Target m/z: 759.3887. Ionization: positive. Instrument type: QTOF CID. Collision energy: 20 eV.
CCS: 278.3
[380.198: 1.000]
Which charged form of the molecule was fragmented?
[2M+H]+
Deduce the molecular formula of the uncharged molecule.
C22H25N3O3
What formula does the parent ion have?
C44H51N6O6+
Formula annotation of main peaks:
380.198 C22H26N3O3+
